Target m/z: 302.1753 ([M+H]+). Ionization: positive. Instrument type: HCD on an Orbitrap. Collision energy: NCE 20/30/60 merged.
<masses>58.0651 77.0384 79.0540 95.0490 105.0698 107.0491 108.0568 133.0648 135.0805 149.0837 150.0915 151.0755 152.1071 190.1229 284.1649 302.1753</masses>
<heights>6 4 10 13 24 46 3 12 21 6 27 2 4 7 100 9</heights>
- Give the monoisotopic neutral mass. 301.1678
- Give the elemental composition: C18H23NO3
- What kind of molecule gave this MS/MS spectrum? Benzene and substituted derivatives / Phenylpropanes
- Identify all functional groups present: phenol; alcohol; secondary amine; benzene ring
- SMILES: CC(NC(C)COc1ccccc1)C(O)c1ccc(O)cc1
- Annotated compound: isoxsuprine
